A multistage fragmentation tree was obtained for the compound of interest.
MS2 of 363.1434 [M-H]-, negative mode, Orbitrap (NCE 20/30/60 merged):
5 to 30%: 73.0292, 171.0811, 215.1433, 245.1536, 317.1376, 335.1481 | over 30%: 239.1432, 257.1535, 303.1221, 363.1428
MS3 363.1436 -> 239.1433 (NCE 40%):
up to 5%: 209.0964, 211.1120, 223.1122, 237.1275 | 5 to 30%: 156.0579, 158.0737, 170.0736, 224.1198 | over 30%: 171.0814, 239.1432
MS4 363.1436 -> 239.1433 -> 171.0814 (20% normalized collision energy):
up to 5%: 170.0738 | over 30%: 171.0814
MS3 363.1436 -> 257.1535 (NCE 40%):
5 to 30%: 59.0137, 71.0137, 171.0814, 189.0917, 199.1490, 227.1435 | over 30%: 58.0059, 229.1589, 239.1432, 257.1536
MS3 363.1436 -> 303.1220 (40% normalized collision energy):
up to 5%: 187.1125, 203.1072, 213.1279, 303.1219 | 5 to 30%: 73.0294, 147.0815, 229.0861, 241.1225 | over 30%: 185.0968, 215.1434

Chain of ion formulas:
C19H23O7- -(C2H4O6)-> C17H19O- -(C5H8)-> C12H11O-
C19H23O7- -(C2H2O5)-> C17H21O2-
C19H23O7- -(C2H4O2)-> C17H19O5-
{"formula": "C19H24O7", "class": "Prenol lipids / Diterpenoids", "smiles": "C=C1CC23CC1CCC2C12OC(=O)C(C)(C(O)C(O)C1O)C2C3C(=O)O", "name": "Gibberellin A79"}
